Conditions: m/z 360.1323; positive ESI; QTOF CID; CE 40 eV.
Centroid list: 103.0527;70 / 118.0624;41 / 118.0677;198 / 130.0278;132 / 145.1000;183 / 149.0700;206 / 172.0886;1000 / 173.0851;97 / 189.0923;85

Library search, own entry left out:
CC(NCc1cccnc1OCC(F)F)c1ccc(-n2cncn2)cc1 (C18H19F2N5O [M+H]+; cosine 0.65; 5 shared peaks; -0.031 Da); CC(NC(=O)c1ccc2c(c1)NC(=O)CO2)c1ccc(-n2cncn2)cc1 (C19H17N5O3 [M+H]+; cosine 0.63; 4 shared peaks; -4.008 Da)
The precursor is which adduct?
[M+Na]+
Anyone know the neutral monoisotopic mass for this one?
337.1426
Possible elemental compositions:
C19H19N3O3 (+1.3 ppm), C16H23ClF3NO (+3.1 ppm), C13H24ClN3O5 (+7.8 ppm); 50 CHNOPSFCl formulas within 10 ppm
So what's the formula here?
C19H19N3O3
Moieties:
ester, benzene ring
Predicted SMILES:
CCOc1ccc(C(=O)OCc2nnc(-c3ccccc3)n2C)cc1
